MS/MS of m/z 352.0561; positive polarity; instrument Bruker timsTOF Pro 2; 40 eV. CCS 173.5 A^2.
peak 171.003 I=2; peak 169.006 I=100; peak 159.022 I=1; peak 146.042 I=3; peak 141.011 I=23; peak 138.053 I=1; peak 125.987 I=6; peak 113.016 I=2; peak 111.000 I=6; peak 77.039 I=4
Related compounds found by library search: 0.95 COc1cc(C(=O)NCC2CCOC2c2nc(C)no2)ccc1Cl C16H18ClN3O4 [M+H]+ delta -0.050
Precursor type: [M+H]+
What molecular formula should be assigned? C14H13ClF3NO4
Determine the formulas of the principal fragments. 77.039 C6H5+
Which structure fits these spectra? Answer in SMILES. c1(C(=O)N2CCC(C(=O)O)(C(F)(F)F)C2)ccc(Cl)c(OC)c1
